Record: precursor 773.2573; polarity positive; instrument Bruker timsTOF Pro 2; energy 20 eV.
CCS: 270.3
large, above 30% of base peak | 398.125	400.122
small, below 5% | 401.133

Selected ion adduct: [2M+Na]+. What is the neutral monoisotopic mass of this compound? 375.1350. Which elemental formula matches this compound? C19H22ClN3O3. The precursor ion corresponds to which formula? C38H44Cl2N6NaO6+.
